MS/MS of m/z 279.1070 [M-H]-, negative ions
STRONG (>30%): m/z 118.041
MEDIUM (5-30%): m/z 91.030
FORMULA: C13H14F2N4O
SMILES: O=C(NC1CCC(F)(F)CC1)c1ccc2nc[nH]c2n1
INSTRUMENT: Bruker timsTOF Pro 2
COLLISION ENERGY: 60 eV
CCS: 166.3
